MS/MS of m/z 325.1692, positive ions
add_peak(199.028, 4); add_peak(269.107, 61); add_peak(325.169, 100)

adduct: [M+H]+
neutral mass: 324.1620
candidate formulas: C15H24N4O2S (-0.2 ppm), C15H21F5N2 (-1.7 ppm), C10H25ClN8S (+2.4 ppm), C10H19F3N8O (-4.5 ppm); 14 CHNOPSFCl formulas within 5 ppm
formula: C15H24N4O2S
fragments: 269.107 C11H17N4O2S+, 199.028 C6H7N4O2S+
neutral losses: C4H8 (butene) to 269.107
smiles: CCCCCn1c(SC(C)CC)nc2c1c(=O)[nH]c(=O)n2C
instrument: Orbitrap ID-X
collision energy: NCE 20
